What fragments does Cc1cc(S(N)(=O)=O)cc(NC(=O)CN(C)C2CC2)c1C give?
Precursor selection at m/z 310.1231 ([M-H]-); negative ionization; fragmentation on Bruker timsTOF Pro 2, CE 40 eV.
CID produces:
**+++, 30-100%** 225.0338 [C9H9N2O3S-]
**++, 5-30%** 79.9817 [H2NO2S-]; 161.0720; 199.0541 [C8H11N2O2S-]; 239.0503 [C10H11N2O3S-]
**+, 0-5%** 209.0393 [C9H9N2O2S-]
CCS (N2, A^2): 178.5
